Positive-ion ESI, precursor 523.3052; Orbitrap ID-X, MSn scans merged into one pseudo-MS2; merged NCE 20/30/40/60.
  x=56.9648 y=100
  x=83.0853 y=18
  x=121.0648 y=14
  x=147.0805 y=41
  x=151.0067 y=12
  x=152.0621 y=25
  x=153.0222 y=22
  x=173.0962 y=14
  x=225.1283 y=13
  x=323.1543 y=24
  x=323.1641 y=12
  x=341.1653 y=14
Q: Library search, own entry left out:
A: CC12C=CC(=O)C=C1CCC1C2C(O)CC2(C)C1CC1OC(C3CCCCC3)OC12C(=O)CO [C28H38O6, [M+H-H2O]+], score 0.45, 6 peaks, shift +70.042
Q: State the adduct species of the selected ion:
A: [M+H-H2O]+
Q: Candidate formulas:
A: C32H44O7 (-0.4 ppm), C26H45N4O6P (+1.5 ppm), C27H53ClO4S2 (+2.1 ppm), C22H45ClF4N4O4 (+3.6 ppm), C20H41F5N6O5 (+4.9 ppm); 106 CHNOPSFCl formulas within 5 ppm
Q: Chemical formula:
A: C32H44O7
Q: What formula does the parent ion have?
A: C32H43O6+
Q: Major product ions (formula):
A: 152.0621 C12H8+, 147.0805 C10H11O+, 83.0853 C6H11+
Q: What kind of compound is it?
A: Steroids and steroid derivatives / Pregnane steroids
Q: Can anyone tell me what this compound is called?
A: Ciclesonide
Q: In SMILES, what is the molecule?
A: C12(C(=O)COC(=O)C(C)C)OC(C3CCCCC3)OC1CC1C3CCC4=CC(=O)C=CC4(C)C3C(O)CC12C
